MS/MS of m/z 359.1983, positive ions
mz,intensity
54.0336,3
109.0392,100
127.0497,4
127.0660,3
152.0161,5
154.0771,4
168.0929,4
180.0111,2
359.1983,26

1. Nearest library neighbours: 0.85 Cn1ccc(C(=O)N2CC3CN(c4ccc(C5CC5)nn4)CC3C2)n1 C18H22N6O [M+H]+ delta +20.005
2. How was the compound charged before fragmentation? [M+H]+
3. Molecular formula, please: C18H23FN6O
4. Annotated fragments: 168.0929 C8H11FN3+, 154.0771 C7H9FN3+, 109.0392 C5H5N2O+, 54.0336 C3H4N+
5. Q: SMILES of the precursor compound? CCc1ncnc(N2CCC3CN(C(=O)c4ccnn4C)CC3C2)c1F
6. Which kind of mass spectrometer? Orbitrap ID-X
7. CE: NCE 20/45/60 merged
